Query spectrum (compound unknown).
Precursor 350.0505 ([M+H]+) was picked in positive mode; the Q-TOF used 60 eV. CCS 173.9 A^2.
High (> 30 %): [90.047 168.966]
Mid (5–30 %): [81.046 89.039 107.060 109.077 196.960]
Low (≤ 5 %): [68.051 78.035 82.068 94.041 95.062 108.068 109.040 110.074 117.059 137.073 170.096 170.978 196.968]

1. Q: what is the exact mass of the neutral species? 349.0426
2. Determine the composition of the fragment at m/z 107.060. C6H7N2+
3. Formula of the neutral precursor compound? C15H16BrN3O2
4. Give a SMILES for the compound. Cc1c(Br)cccc1C(=O)NC1(c2ncc[nH]2)CCOC1
